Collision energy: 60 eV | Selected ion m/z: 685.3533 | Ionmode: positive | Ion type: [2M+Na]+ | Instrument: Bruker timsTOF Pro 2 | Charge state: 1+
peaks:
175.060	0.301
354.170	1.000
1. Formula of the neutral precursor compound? C17H22FN5O
